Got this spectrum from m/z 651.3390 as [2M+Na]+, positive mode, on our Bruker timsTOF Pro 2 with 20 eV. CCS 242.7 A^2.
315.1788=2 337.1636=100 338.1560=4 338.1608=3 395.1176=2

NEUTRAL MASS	314.1743
FORMULA	C17H22N4O2
